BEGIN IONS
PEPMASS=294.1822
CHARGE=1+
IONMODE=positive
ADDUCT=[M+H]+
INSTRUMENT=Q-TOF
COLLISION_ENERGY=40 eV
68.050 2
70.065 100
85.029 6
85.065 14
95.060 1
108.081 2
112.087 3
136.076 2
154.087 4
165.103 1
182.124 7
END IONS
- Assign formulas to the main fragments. 154.087 C8H12NO2+; 112.087 C5H10N3+; 85.065 C5H9O+; 85.029 C4H5O2+; 70.065 C4H8N+
- Which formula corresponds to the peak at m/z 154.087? C8H12NO2+
- Neutral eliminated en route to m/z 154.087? C7H12N2O
- Top-ranked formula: C15H23N3O3
- Degrees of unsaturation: 6
- Which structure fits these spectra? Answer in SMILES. CCOC1CC1C(=O)N1CCCC1c1noc(C(C)C)n1
